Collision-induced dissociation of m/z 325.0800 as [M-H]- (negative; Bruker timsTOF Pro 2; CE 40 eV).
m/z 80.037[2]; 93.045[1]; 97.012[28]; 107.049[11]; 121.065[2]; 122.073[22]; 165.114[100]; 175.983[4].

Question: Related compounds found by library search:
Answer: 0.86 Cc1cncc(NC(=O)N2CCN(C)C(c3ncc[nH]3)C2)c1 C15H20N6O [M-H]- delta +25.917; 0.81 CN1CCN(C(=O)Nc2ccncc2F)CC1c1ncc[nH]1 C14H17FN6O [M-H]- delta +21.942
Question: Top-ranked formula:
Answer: C13H18N4O2S2
Question: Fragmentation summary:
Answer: 175.983 C5H6NO2S2-; 165.114 C8H13N4-; 122.073 C6H8N3-; 97.012 C5H5S-
Question: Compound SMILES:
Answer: Cc1ccc(S(=O)(=O)N2CCN(C)C(c3ncc[nH]3)C2)s1
